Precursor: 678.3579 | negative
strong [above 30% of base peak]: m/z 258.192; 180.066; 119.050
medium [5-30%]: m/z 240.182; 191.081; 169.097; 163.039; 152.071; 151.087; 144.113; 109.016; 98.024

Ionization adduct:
[M-H]-
Neutral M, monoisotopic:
679.3653
Which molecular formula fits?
C30H49N9O9
Assign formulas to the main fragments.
240.182 C11H22N5O-, 98.024 C4H4NO2-
Equivalents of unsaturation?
11
What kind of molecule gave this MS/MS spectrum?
Organic acids and derivatives > Carboxylic acids and derivatives > Amino acids, peptides, and analogues
Structure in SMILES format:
CC(C)C(NC(=O)C(CC(=O)O)NC(=O)C(CCCCN)NC(=O)C(N)CCCN=C(N)N)C(=O)NC(Cc1ccc(O)cc1)C(=O)O
What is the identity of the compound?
Thymopentin
Instrument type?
Orbitrap ID-X
Energy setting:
NCE 60
